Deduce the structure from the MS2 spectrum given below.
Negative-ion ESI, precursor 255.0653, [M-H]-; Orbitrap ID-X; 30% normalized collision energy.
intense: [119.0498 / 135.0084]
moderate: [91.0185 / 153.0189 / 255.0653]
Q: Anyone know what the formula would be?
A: C15H12O4
Q: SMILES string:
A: O=C(C=Cc1ccc(O)cc1)c1ccc(O)cc1O
Q: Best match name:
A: isoliquiritigenin
